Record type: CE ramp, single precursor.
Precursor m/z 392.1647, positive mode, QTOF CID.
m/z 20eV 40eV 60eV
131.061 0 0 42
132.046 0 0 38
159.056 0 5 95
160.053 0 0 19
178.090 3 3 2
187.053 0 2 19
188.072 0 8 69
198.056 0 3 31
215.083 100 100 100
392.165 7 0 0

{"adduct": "[M+H]+", "fragments": "215.083 C12H11N2O2+, 198.056 C12H8NO2+, 159.056 C9H7N2O+, 132.046 C5H10NOS+, 131.061 C8H7N2+", "formula": "C19H25N3O4S", "smiles": "CCS(=O)(=O)C1CCN(Cc2c[nH]nc2-c2ccc3c(c2)OCCO3)CC1", "name": "1-{[3-(2,3-dihydro-1,4-benzodioxin-6-yl)-1H-pyrazol-4-yl]methyl}-4-(ethanesulfonyl)piperidine"}
